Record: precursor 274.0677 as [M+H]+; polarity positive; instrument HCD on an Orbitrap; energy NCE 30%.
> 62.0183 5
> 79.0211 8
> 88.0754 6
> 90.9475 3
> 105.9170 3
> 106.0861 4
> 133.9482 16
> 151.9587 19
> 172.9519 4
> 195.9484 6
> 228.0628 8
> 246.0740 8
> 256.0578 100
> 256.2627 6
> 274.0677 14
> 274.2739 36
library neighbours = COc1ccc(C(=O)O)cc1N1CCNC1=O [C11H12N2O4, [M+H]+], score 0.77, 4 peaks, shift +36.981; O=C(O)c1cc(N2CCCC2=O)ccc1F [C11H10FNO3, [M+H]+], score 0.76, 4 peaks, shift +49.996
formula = C12H10F3NO3
